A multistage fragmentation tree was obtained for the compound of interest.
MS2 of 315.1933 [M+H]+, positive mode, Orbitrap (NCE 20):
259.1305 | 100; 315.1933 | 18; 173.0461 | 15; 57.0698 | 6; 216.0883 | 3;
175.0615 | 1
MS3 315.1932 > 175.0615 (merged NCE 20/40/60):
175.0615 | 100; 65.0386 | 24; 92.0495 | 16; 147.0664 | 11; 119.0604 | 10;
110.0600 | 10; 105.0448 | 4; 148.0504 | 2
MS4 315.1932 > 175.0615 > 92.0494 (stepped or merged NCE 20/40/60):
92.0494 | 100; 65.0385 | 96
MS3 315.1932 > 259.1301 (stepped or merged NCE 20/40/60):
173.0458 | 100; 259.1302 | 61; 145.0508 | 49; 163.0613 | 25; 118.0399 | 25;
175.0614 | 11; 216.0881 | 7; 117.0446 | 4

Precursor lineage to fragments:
C16H23N6O+ -(C8H16N2)-> C8H7N4O+
C16H23N6O+ -(C4H8)-> C12H15N6O+
Which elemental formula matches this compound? C16H22N6O. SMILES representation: CC(C)(C)N1CCN(C(=O)c2ccc(-c3nc[nH]n3)nc2)CC1.
